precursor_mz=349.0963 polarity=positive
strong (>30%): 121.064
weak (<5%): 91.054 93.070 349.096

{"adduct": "[M+H]+", "neutral_mass": "348.0892", "formula": "C15H16N4O4S", "fragments": "121.064 C8H9O+", "smiles": "COc1ccccc1Cn1cnc2c(c(S(C)(=O)=O)nn2C)c1=O", "instrument": "Orbitrap ID-X", "collision_energy": "NCE 20%"}
